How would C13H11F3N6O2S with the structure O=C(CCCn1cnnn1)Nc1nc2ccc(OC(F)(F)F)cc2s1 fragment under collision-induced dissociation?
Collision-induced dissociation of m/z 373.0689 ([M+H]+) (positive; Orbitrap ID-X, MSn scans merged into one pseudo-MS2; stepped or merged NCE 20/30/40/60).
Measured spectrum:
56.0495 111
68.9946 227
69.0334 141
138.0247 143
166.0197 163
232.9992 216
233.9832 258
235.0149 999
260.0099 325
260.9939 911
302.0572 364
303.0412 916
